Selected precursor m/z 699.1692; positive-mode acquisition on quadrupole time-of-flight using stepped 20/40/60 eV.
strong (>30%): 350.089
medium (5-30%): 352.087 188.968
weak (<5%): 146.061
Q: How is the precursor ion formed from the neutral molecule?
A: [2M+H]+
Q: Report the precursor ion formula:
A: C34H39N2O6S4+
Q: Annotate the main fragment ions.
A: 350.089 C17H20NO3S2+; 188.968 C6H5O3S2+
Q: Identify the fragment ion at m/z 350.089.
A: C17H20NO3S2+
Q: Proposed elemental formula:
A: C17H19NO3S2
Q: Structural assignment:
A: CC1CCCN(C(=O)c2csc(S(C)(=O)=O)c2)c2ccccc21
